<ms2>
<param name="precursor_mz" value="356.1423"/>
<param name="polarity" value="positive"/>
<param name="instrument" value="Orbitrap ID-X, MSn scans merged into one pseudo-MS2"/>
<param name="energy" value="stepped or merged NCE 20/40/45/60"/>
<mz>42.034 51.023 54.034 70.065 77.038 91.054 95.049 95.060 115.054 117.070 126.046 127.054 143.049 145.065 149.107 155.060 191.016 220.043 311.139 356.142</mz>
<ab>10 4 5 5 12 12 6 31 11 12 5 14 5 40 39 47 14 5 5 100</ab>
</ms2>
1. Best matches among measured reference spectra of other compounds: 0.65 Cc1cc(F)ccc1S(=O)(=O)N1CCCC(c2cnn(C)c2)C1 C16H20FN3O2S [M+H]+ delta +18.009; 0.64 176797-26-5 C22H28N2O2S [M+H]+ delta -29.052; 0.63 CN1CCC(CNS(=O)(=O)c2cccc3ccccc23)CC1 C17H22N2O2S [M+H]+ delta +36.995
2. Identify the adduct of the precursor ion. [M+H]+
3. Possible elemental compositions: C19H21N3O2S (-1.2 ppm), C21H22ClNO2 (+3.1 ppm), C13H23ClF5NO2 (+3.6 ppm); 36 CHNOPSFCl formulas within 5 ppm
4. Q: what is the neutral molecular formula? C19H21N3O2S
5. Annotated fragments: 220.043 C11H10NO2S+, 191.016 C10H7O2S+, 149.107 C9H13N2+, 127.054 C10H7+, 126.046 C10H6+, 95.060 C5H7N2+, 77.038 C6H5+, 42.034 C2H4N+
6. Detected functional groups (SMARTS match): sulfonamide; benzene ring; piperidine; pyrazole
7. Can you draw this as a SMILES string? Cn1cc(C2CCCN(S(=O)(=O)c3cccc4ccccc34)C2)cn1
